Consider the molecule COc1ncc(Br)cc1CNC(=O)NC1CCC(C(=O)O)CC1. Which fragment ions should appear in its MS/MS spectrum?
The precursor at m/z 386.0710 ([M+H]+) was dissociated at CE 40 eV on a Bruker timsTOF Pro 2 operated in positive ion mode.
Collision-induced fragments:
81.0706 10
109.0655 5
126.0918 21
127.0761 2
144.1024 4
169.9601 66
171.9760 21
187.9701 9
199.9711 100
216.9973 2
Ion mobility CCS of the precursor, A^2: 181.3
